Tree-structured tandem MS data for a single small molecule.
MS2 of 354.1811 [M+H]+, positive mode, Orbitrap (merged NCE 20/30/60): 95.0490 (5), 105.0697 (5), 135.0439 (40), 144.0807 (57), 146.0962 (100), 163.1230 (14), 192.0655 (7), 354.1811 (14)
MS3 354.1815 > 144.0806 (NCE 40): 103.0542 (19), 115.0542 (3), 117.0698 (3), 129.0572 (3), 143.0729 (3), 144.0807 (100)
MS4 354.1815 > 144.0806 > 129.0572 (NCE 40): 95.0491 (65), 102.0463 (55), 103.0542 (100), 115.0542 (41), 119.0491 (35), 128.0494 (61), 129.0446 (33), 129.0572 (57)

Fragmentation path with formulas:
C20H24N3O3+ -(C10H14N2O3)-> C10H10N+ -(CH3)-> C9H7N+
formula	C20H23N3O3
smiles	N(CC(=O)NC1CN(C)Cc2ccccc21)C(=O)c1ccccc1OC
